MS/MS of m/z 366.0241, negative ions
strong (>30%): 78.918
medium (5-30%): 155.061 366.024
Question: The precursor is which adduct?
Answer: [M-H]-
Question: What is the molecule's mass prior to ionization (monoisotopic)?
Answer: 367.0320
Question: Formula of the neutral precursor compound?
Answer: C18H14BrN3O
Question: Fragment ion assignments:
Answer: 155.061 C10H7N2-, 78.918 Br-
Question: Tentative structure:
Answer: O=C(NCc1ccccc1Br)c1ccc(-c2cccnc2)nc1
Question: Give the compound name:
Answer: N-[(2-BROMOPHENYL)METHYL]-[2,3'-BIPYRIDINE]-5-CARBOXAMIDE
Question: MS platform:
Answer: Orbitrap ID-X, MSn scans merged into one pseudo-MS2
Question: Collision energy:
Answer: stepped or merged NCE 20/30/40/60
